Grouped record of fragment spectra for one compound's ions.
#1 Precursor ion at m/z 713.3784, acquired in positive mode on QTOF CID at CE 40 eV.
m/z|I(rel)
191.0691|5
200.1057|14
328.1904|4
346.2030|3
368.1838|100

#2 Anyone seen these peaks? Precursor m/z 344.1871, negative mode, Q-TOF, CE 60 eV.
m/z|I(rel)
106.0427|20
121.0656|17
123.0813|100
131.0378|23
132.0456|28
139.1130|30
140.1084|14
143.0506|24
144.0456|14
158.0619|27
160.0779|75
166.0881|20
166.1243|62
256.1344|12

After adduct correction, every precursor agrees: 345.1946 from 713.3784 as [2M+Na]+; 345.1944 from 344.1871 as [M-H]-.
FORMULA	C20H27NO4
FRAGMENTS	from the [2M+Na]+ precursor, 368.1838 C20H27NNaO4+; 328.1904 C20H26NO3+; 200.1057 C11H15NNaO+; 191.0691 C11H11O3+
SMILES	COc1ccc2c(c1)N(C(=O)CC1(C(=O)O)CCCCC1)CCCC2
NAME	1-[2-(8-methoxy-2,3,4,5-tetrahydro-1H-1-benzazepin-1-yl)-2-oxoethyl]cyclohexane-1-carboxylic acid
